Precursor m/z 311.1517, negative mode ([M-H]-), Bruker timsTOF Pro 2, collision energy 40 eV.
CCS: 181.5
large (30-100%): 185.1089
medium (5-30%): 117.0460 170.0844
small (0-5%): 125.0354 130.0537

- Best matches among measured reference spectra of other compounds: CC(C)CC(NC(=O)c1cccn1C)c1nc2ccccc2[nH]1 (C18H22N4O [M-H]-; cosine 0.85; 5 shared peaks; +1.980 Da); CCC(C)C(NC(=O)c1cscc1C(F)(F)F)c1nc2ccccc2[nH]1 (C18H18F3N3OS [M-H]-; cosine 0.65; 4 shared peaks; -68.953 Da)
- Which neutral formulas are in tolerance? C17H20N4O2 (+1.1 ppm), C13H25FO7 (+1.7 ppm), C12H20F4N4O (+5.3 ppm); 31 CHNOPSFCl formulas within 10 ppm
- Formula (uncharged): C17H20N4O2
- Structural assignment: Cc1cc(C(=O)NC(CC(C)C)c2nc3ccccc3[nH]2)on1
